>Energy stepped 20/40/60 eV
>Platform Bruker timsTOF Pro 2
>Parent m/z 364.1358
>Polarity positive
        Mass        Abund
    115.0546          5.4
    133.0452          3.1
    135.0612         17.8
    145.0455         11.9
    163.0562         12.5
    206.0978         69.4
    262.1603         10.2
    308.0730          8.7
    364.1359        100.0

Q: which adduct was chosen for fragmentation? [M+Na]+
Molecular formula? C17H24FNO3S
Inferred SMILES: O=C(C1CC1c1ccccc1F)N(CCS(C)(=O)=O)C(C)(C)C
